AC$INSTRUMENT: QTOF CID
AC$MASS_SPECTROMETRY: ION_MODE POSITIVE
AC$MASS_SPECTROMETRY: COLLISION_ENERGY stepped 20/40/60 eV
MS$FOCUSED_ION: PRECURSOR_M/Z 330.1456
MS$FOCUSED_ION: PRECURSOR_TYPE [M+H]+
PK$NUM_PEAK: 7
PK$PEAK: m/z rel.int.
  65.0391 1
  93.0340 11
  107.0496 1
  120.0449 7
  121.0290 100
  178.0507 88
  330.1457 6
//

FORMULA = C17H19N3O4
SMILES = Cc1cc(C2CCCN2C(=O)c2ccc(OCC(N)=O)cc2)no1
